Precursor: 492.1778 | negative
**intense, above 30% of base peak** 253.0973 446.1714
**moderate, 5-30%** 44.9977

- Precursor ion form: [M+HCOO]-
- Formula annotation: C25H25N3O5
- Assigned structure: CCN1C(=O)c2cc(NC(=O)NCc3ccc(OC)c(OC)c3)ccc2Oc2ccccc21
- MS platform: Orbitrap ID-X
- Energy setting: NCE 20
